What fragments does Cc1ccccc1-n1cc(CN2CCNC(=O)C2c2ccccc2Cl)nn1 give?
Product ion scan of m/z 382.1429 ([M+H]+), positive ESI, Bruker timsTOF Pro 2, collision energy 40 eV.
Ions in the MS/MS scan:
large [over 30%]: 144.0816 [C10H10N+]
medium [5 to 30%]: 115.0552 / 117.0707 / 140.0270 [C7H7ClN+] / 142.0661 [C10H8N+] / 143.0736 [C10H9N+] / 175.0874 [C10H11N2O+] / 183.0695 [C9H12ClN2+] / 194.0611 / 195.0688 [C10H12ClN2+]
small [up to 5%]: 91.0550 [C7H7+] / 118.0656 [C8H8N+] / 125.0159 [C7H6Cl+] / 128.0503 [C9H6N+] / 129.0577 [C9H7N+] / 211.0637 [C10H12ClN2O+]
